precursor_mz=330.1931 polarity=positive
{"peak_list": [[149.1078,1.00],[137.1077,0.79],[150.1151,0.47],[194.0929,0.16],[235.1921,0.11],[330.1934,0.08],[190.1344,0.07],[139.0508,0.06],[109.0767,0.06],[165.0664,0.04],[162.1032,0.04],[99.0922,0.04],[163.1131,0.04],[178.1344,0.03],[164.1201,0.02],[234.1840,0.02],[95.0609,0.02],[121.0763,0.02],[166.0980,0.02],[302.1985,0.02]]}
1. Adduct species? [M+H]+
2. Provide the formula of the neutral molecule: C17H23N5O2
3. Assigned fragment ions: 235.1921 C13H23N4+, 194.0929 C9H12N3O2+, 150.1151 C9H14N2+, 149.1078 C9H13N2+, 137.1077 C8H13N2+
4. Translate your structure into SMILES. Cc1nc2n(c1CN1CCN(C(=O)c3ccon3)CC1)CCCC2
5. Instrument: Bruker timsTOF Pro 2
6. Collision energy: 40 eV
7. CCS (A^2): 180.1
